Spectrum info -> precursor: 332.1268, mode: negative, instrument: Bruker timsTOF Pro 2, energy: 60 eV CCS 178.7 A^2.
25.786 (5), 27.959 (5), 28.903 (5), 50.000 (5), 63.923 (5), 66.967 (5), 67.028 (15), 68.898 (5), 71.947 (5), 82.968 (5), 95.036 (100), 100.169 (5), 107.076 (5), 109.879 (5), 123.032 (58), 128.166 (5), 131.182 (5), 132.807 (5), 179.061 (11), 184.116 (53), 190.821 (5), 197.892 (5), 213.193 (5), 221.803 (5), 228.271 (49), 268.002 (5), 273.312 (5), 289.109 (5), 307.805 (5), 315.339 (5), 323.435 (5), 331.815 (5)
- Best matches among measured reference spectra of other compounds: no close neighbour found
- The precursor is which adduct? [M-H]-
- Deduce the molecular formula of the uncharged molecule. C16H20ClN5O
- What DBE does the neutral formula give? 9
- Groups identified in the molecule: amide, benzene ring, aryl chloride
- Can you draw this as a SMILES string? O=C(CCc1nn[nH]n1)NCC1(c2cccc(Cl)c2)CCCC1
